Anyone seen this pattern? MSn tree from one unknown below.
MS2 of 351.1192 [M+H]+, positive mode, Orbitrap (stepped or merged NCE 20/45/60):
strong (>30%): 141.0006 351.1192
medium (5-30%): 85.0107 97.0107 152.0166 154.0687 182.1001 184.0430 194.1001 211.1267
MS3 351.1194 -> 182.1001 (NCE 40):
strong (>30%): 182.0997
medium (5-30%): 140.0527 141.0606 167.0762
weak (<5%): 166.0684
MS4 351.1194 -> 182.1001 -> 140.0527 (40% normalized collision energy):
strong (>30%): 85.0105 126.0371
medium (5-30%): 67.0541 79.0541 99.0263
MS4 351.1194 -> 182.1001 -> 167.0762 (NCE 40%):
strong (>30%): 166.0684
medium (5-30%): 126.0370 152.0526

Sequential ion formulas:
C17H23N2O2S2+ -(C7H7NO2S)-> C10H16NS+ -(C3H6)-> C7H10NS+
C17H23N2O2S2+ -(C7H7NO2S)-> C10H16NS+ -(CH3)-> C9H13NS+
formula: C17H22N2O2S2
smiles: CC(C)c1csc(C2CCCN(Cc3ccsc3C(=O)O)C2)n1
name: 3-({3-[4-(propan-2-yl)-1,3-thiazol-2-yl]piperidin-1-yl}methyl)thiophene-2-carboxylic acid
